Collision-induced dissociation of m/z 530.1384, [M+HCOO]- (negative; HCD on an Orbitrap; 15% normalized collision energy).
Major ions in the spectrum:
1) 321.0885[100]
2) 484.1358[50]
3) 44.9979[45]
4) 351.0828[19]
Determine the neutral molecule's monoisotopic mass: 485.1409. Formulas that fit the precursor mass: C20H26ClFN5O4P (+1.4 ppm), C27H23N3O4S (-1.5 ppm), C16H34ClFNO8PS (-2.7 ppm), C20H30Cl2FNO7 (+3.8 ppm), C13H23F4N5O10 (+4.3 ppm); 184 CHNOPSFCl formulas within 5 ppm. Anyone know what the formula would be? C27H23N3O4S. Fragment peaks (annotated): 484.1358 C27H22N3O4S-. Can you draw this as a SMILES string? COc1cccc(Cn2c(SCC(=O)NCc3ccccc3)nc3c(oc4ccccc43)c2=O)c1.
